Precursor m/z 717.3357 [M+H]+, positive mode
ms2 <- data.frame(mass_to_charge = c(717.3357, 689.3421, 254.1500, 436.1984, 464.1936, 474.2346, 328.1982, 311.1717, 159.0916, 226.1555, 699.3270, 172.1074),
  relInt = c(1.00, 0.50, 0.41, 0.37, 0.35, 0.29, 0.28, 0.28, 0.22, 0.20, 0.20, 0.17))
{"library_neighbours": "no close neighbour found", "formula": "C36H44N8O8", "groups": "lactam; phenol; benzene ring; indole; pyrrolidine", "smiles": "CC(C)C1NC(=O)CNC(=O)C2CCCN2C(=O)C(Cc2c[nH]c3ccccc23)NC(=O)CNC(=O)C(Cc2ccc(O)cc2)NC(=O)CNC1=O", "name": "Cyclo(glycyltryptophylprolylglycylvalylglycyltyrosyl)", "instrument": "Orbitrap ID-X", "collision_energy": "NCE 20"}
